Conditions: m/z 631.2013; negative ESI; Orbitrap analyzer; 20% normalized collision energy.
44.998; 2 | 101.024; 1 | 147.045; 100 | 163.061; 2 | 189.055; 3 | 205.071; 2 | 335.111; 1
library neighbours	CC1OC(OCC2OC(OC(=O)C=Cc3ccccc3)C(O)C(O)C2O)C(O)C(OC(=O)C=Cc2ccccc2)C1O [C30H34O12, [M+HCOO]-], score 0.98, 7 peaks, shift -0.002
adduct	[M+HCOO]-
neutral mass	586.2050
formula	C30H34O12
class	Cinnamic acids and derivatives / Cinnamic acid esters
smiles	CC1OC(OCC2OC(OC(=O)C=Cc3ccccc3)C(O)C(O)C2O)C(OC(=O)C=Cc2ccccc2)C(O)C1O
